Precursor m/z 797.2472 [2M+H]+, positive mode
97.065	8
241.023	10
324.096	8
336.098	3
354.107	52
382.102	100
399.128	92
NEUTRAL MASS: 398.1202
FORMULA: C17H17F3N4O4
SMILES: NC(=O)C1(CNC(=O)c2cccc(-c3noc(C(F)(F)F)n3)c2)CCOCC1
INSTRUMENT: Bruker timsTOF Pro 2
COLLISION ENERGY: 20/40/60 eV combined
CCS: 252.3
